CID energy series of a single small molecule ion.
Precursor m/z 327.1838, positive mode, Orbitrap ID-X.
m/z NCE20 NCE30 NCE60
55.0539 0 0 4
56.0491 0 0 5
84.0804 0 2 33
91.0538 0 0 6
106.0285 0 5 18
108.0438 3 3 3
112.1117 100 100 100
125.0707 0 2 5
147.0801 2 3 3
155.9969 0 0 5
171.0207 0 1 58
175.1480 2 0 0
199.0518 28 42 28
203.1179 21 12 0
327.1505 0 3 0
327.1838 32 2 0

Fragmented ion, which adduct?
[M+H]+
What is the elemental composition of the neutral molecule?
C17H27ClN2O2
Structural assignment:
CCOc1cc(CNCC2CCCN2CC)cc(Cl)c1OC
